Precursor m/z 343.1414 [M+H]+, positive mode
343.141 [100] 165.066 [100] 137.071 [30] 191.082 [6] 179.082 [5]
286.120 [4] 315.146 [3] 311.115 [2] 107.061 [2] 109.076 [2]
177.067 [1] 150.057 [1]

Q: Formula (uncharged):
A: C17H18N4O4
Q: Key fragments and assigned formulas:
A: 191.082 C10H11N2O2+, 165.066 C8H9N2O2+, 137.071 C7H9N2O+
Q: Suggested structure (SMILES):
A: COc1ccc(-c2noc(Cn3cnc(C)c(C)c3=O)n2)c(OC)c1
Q: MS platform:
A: Bruker timsTOF Pro 2
Q: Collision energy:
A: 20 eV
Q: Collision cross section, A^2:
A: 189.8
